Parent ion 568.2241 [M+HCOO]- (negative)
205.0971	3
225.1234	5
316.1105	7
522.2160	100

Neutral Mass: 523.2253
Formula: C27H33N5O4S
Fragments: 522.2160 C27H32N5O4S-; 225.1234 C11H17N2O3-
Class: Organic acids and derivatives > Carboxylic acids and derivatives > Amino acids, peptides, and analogues
Groups: amide; alcohol; nitrile; benzene ring; pyrrolidine; thiazole
Smiles: Cc1ncsc1-c1ccc(CNC(=O)C2CC(O)CN2C(=O)C(NC(=O)C2(C#N)CC2)C(C)(C)C)cc1
Instrument: Orbitrap ID-X
Collision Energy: 20% (normalized)
